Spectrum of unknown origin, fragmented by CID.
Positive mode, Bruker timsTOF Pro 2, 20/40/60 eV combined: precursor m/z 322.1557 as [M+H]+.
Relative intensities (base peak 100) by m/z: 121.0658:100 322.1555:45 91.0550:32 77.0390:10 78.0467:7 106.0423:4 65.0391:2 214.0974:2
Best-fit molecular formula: C19H19N3O2
Tentative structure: COc1cccc(CNc2nccn(-c3cccc(C)c3)c2=O)c1
